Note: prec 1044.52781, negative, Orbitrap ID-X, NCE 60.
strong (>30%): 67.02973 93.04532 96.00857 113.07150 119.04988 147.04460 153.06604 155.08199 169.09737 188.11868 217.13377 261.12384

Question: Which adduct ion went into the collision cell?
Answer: [M-H]-
Question: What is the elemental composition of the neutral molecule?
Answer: C50H71N13O12
Question: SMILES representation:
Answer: CCC(C)C(NC(=O)C(Cc1ccc(O)cc1)NC(=O)C(NC(=O)C(CCCN=C(N)N)NC(=O)C(N)CC(=O)O)C(C)C)C(=O)NC(Cc1cnc[nH]1)C(=O)N1CCCC1C(=O)NC(Cc1ccccc1)C(=O)O
Question: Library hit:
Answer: Angiotensin ii
